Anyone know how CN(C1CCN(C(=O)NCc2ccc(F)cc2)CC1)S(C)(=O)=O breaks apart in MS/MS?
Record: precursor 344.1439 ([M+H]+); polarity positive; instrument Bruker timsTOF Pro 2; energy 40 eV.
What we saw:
191.0492 (19), 148.0428 (2, C5H10NO2S+), 113.0718 (7, C5H9N2O+), 110.0610 (5), 109.0453 (56, C7H6F+), 84.0811 (100, C5H10N+), 82.0652 (3, C5H8N+), 67.0548 (5, C5H7+)
Collision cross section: 172.8
